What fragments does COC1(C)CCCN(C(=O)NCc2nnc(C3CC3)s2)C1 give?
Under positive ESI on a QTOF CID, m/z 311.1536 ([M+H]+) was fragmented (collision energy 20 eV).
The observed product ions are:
peak_list:
  - [98.0975, 40, "C6H12N+"]
  - [130.1233, 54, "C7H16NO+"]
  - [139.0333, 10, "C6H7N2S+"]
  - [156.1025, 16, "C8H14NO2+"]
  - [182.0387, 100, "C7H8N3OS+"]
  - [279.1288, 9, "C13H19N4OS+"]
  - [311.1547, 21, "C14H23N4O2S+"]
Collision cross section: 173.6
